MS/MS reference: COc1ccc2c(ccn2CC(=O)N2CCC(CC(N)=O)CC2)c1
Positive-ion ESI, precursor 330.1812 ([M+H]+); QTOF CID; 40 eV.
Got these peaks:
(160.0762 100);
(117.0578 22);
(145.0528 17);
(162.0921 3);
(147.0683 3)
CCS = 177.2
